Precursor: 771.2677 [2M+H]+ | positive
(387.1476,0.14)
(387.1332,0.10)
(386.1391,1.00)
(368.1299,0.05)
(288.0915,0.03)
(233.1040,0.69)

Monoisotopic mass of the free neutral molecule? 385.1306. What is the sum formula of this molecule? C19H20ClN5O2. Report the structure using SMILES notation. Cc1oc(-c2cnn(C)c2)nc1C(=O)N1CCNCC1c1cccc(Cl)c1. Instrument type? Bruker timsTOF Pro 2. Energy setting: 40 eV. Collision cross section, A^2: 275.6.
